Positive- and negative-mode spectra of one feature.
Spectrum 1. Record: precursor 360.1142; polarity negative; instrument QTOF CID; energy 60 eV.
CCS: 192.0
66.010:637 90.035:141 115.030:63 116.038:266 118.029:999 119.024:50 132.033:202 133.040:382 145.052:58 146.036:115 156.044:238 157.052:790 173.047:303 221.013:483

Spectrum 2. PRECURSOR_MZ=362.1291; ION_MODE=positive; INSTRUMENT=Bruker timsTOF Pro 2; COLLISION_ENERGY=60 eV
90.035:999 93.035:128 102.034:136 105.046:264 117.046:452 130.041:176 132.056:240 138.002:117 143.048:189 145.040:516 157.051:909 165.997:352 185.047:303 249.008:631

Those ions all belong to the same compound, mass 361.1215 from 360.1142 as [M-H]-, 361.1218 from 362.1291 as [M+H]+.
FORMULA: C16H19N5O3S
FRAGMENTS: from the [M-H]- precursor, 221.013 C8H5N4O2S-, 173.047 C8H5N4O-, 157.052 C8H5N4-, 132.033 C5H2N5-, 66.010 C2N3-
SMILES: CC1CCC(NC(=O)c2nc3n(n2)-c2ccccc2S(=O)(=O)N3)CC1
